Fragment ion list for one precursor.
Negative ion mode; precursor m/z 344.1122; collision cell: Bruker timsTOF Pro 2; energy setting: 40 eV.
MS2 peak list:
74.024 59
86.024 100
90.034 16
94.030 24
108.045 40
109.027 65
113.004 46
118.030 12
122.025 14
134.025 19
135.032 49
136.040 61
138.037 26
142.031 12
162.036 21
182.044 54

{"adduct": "[M-H]-", "formula": "C16H18F3NO4", "smiles": "c1ccc(CCOCC(=O)N2CC(C(=O)O)C(C(F)(F)F)C2)cc1", "name": "(3S,4S)-1-[2-(2-phenylethoxy)acetyl]-4-(trifluoromethyl)pyrrolidine-3-carboxylic acid"}
